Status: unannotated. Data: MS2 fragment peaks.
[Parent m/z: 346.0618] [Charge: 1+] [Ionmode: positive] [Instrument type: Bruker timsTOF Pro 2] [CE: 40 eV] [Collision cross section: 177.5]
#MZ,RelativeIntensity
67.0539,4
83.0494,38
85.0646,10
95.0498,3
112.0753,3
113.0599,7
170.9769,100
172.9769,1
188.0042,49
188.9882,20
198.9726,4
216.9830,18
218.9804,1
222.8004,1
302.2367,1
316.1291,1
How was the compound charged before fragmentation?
[M+H]+
Can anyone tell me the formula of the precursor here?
C15H18Cl2NO4+
Determine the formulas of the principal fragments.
188.0042 C8H8Cl2N+, 170.9769 C8H5Cl2+, 83.0494 C5H7O+
How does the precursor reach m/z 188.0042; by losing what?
C7H10O4
Anyone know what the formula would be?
C15H17Cl2NO4
Groups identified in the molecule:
carboxylic acid, amide, benzene ring, aryl chloride
Write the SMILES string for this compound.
CC1CC(C(=O)NC(C)(C(=O)O)c2ccc(Cl)c(Cl)c2)CO1
